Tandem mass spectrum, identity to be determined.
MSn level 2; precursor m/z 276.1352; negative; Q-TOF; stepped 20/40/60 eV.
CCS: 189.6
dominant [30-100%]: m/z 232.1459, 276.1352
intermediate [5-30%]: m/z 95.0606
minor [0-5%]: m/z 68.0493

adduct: [M-H]-
formula: C14H19N3O3
smiles: Cc1cnn(C)c1C(=O)N1CCC2(C(=O)O)CCCC12
